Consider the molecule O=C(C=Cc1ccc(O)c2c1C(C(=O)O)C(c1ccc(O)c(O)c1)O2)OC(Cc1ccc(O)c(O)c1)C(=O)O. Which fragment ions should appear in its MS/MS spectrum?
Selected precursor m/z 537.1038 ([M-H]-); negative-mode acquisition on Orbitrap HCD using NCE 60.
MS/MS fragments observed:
109.0292; 100 C6H5O2- | 185.0239; 56 C11H5O3- | 135.0450; 31 C8H7O2- | 159.0449; 20 C10H7O2- | 186.0318; 19 C11H6O3- | 72.9928; 19 C2HO3- | 173.0240; 14 C10H5O3- | 123.0449; 11 C7H7O2- | 179.0347; 9 C9H7O4- | 157.0293; 8 C10H5O2- | 295.0598; 6 C17H11O5- | 147.0449; 5 C9H7O2-
